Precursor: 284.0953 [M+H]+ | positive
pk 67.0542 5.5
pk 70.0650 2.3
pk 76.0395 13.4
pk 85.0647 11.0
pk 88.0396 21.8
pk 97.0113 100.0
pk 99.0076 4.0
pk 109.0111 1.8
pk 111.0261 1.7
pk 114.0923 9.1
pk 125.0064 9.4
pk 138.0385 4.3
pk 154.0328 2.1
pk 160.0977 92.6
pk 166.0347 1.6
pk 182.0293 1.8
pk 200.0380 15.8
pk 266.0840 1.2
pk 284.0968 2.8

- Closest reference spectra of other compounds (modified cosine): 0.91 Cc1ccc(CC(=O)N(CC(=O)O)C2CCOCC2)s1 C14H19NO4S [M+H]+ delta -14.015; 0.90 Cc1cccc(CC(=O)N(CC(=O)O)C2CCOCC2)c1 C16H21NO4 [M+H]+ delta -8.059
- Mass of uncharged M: 283.0878
- So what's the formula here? C13H17NO4S
- Key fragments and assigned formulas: 200.0380 C8H10NO3S+; 160.0977 C7H14NO3+; 125.0064 C6H5OS+; 114.0923 C6H12NO+; 97.0113 C5H5S+; 88.0396 C3H6NO2+; 85.0647 C5H9O+; 76.0395 C2H6NO2+
- Can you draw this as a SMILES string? c1ccc(CC(=O)N(CC(=O)O)C2CCOCC2)s1
- Which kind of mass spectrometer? Bruker timsTOF Pro 2
- Energy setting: 20/40/60 eV combined
- CCS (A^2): 161.9
